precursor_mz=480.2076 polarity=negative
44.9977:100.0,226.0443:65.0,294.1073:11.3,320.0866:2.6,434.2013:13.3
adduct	[M+HCOO]-
neutral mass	435.2093
candidate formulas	C24H29N5OS (+0.3 ppm), C12H30FN7O9 (+1.1 ppm), C21H35F2NO2S2 (+3.8 ppm); 60 CHNOPSFCl formulas within 5 ppm
formula	C24H29N5OS
groups	amide, tertiary amine, benzene ring, pyridine, piperidine, thiazole
smiles	CN1CCC(NC(=O)C2CCN(c3nc4ccc(-c5ccccc5)nc4s3)CC2)CC1
name	N-(1-METHYLPIPERIDIN-4-YL)-1-{5-PHENYL-[1,3]THIAZOLO[5,4-B]PYRIDIN-2-YL}PIPERIDINE-4-CARBOXAMIDE
instrument	Orbitrap ID-X, MSn scans merged into one pseudo-MS2
collision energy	stepped or merged NCE 15/20/40/60
